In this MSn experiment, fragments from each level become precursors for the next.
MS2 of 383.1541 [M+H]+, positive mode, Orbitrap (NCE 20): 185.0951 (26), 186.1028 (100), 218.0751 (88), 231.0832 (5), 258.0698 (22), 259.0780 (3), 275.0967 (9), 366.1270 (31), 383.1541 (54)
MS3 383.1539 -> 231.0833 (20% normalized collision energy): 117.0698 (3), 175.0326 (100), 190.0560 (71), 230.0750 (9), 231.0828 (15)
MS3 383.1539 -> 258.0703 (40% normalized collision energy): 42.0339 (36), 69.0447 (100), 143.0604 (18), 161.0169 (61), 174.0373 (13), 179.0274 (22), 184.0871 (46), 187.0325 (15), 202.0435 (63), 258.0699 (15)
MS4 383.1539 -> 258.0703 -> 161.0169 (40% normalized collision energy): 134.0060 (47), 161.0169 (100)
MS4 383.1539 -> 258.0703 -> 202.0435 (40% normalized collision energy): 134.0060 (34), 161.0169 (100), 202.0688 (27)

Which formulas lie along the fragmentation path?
C20H23N4O2S+ -(C7H11NO)-> C13H12N3OS+ -(C3H4O)-> C10H8N3S+
Formula: C20H22N4O2S
Name: A2ti-1
Smiles: CCc1ccccc1-n1c(COc2ccccc2C)nnc1SCC(N)=O
